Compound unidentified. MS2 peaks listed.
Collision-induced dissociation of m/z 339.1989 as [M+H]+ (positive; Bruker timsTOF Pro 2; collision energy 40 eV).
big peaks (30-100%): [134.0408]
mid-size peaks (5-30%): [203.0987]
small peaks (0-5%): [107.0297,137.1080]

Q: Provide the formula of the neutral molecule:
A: C20H23FN4
Q: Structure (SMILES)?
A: Cc1nc2c(n1C1CCN(Cc3ccc(F)c(C#N)c3)C1)CCCC2
